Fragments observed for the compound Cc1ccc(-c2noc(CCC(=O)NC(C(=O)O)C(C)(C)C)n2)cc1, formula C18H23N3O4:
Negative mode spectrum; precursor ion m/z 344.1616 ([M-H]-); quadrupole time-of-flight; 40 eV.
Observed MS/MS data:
172.064:7, 130.088:100, 98.025:8
CCS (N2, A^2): 193.6
